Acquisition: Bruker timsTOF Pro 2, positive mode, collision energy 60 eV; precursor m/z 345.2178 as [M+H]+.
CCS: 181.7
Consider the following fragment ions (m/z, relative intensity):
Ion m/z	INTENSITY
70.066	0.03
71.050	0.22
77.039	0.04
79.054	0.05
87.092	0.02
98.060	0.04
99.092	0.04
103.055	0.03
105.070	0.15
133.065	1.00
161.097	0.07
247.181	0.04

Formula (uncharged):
C20H28N2O3
Putative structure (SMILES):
O=C(C1CCCO1)N1CCN(CCCc2ccc3c(c2)CCO3)CC1
Give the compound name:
1-[3-(2,3-dihydro-1-benzofuran-5-yl)propyl]-4-(oxolane-2-carbonyl)piperazine
